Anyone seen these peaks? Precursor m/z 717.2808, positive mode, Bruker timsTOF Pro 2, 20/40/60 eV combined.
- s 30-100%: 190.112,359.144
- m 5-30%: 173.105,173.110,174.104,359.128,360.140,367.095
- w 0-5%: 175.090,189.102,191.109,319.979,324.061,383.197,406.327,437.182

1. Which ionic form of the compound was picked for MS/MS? [2M+H]+
2. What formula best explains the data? C19H22N2O3S
3. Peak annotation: 190.112 C11H14N2O+, 189.102 C11H13N2O+
4. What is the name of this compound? N-[1-(4-ethylbenzenesulfonyl)-1,2,3,4-tetrahydroquinolin-8-yl]acetamide
5. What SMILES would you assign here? CCc1ccc(S(=O)(=O)N2CCCc3cccc(NC(C)=O)c32)cc1
